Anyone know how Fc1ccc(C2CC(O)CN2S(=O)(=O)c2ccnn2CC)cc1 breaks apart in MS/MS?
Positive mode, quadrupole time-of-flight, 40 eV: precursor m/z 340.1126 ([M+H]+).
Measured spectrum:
large (over 30%): m/z 114.9966 [C3H3N2OS+] 130.9915 [C3H3N2O2S+] 162.0722 [C10H9FN+] 163.0799
medium (5 to 30%): m/z 133.0071 [C3H5N2O2S+] 135.0606 [C9H8F+] 146.0528 [C10H7F+] 147.0608 [C10H8F+] 148.0583 159.0233 218.0599
small (up to 5%): m/z 127.0543 [C10H7+]
CCS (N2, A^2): 169.4
